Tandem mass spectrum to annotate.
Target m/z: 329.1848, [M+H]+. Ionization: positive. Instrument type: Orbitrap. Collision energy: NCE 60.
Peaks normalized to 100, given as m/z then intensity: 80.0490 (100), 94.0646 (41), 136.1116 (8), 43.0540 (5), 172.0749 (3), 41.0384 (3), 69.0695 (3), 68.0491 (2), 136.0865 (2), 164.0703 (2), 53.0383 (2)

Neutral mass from [M+H]+: 329.1848 - 1.0073 = 328.1775 Da.
Elemental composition C19H24N2O3 (-3.6 ppm, RDBE 9), picked from 18 formulas within 5 ppm.
Diagnostic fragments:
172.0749 C11H10NO+, loss of C8H15NO2
136.1116 C9H14N+, loss of C10H11NO3
94.0646 C6H8N+, loss of C13H17NO3
80.0490 C5H6N+, loss of C14H19NO3
43.0540 C3H7+, loss of C16H18N2O3
For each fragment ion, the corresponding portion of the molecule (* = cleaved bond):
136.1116 *C(CC(C)C)n1cccc1
94.0646 *CC(*)n1cccc1
80.0490 *C(*)n1cccc1
Record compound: N-(3,4-dihydro-2H-1,5-benzodioxepin-7-yl)-4-methyl-2-(1H-pyrrol-1-yl)pentanamide [C19H24N2O3] CC(C)CC(C(=O)Nc1ccc2c(c1)OCCCO2)n1cccc1
